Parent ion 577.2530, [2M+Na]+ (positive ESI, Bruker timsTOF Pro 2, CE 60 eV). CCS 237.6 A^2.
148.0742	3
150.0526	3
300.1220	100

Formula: C15H19NO4
Groups: carboxylic acid; amide; benzene ring; pyrrolidine
Smiles: C(=O)(O)C1(C)CCN(C(=O)COc2ccc(C)cc2)C1
